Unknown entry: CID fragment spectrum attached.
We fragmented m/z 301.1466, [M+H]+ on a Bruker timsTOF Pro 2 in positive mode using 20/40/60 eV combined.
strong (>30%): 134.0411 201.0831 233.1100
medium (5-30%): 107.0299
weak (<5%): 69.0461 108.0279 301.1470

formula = C16H17FN4O
smiles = COC1CC(c2ncc[nH]2)N(Cc2cccc(C#N)c2F)C1
name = 2-fluoro-3-{[(2S,4R)-2-(1H-imidazol-2-yl)-4-methoxypyrrolidin-1-yl]methyl}benzonitrile
